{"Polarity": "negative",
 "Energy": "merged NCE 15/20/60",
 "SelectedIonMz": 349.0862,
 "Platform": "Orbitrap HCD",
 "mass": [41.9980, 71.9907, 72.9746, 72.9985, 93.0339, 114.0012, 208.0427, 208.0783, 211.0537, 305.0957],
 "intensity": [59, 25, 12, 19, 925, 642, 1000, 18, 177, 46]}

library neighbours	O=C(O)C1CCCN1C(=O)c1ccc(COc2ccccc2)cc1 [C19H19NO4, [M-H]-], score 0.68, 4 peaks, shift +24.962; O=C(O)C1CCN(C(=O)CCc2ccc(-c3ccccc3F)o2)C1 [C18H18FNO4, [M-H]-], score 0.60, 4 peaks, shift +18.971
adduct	[M-H]-
neutral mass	350.0936
formula	C16H18N2O5S
diagnostic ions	41.9980 = cyanate
np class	Amino acids and Peptides; β-lactams
name	penicillin v
smiles	CC1(C)SC2C(NC(=O)COc3ccccc3)C(=O)N2C1C(=O)O
reported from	Sarocladium strictum
